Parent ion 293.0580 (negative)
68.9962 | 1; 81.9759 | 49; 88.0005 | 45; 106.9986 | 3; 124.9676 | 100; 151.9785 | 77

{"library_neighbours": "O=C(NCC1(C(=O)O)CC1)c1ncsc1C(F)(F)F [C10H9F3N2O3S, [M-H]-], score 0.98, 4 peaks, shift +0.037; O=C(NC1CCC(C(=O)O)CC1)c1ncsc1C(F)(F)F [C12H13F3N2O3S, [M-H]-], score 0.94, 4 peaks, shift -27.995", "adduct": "[M-H]-", "candidate_formulas": "C13H11FN2O5 (+0.3 ppm), C11H13F3N2O2S (+1.0 ppm), C14H12F2N2OS (+4.9 ppm); 57 CHNOPSFCl formulas within 10 ppm", "formula": "C11H13F3N2O2S", "fragments": "151.9785 C4HF3NS-, 81.9759 C3NS-", "groups": "amide; alcohol; thiazole; trifluoromethyl", "name": "N-[(1-hydroxycyclopentyl)methyl]-5-(trifluoromethyl)-1,3-thiazole-4-carboxamide", "smiles": "O=C(NCC1(O)CCCC1)c1ncsc1C(F)(F)F", "instrument": "Bruker timsTOF Pro 2", "collision_energy": "60 eV", "ccs": "160.1"}
